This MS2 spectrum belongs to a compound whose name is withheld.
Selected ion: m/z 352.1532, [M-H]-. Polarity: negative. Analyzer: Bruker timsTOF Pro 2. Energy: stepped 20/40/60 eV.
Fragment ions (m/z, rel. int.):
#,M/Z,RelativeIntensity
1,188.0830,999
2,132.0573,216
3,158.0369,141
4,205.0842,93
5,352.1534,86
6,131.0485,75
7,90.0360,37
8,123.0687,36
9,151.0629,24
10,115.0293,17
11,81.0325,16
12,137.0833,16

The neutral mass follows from [M-H]- as 352.1532 + 1.0073 = 353.1605 Da.
With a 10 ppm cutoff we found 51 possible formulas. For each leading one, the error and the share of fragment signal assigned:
C17H19N7O2 +1.3 ppm, 100%
C14H20FN7O3 -2.0 ppm, 100%
C17H27N3OS2 +2.6 ppm, 100%
C16H23N3O6 +5.1 ppm, 100%
Coverage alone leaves C17H19N7O2 and C16H23N3O6 tied. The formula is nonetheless C17H19N7O2 (+1.3 ppm, RDBE 12).
How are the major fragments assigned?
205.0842 C8H9N6O-, loss of C9H9NO
188.0830 C10H10N3O-, loss of C7H8N4O
158.0369 C8H4N3O-, loss of C9H14N4O
132.0573 C7H6N3-, loss of C10H12N4O2
131.0485 C9H7O-, loss of C8H11N7O
Here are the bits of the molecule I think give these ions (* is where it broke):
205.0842 *c1noc(C2Cn3cnnc3CN2C)n1
158.0369 *Nc1cccc(-c2noc(*)n2)c1
Final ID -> CCC(=O)Nc1cccc(-c2noc(C3Cn4cnnc4CN3C)n2)c1 | C17H19N7O2
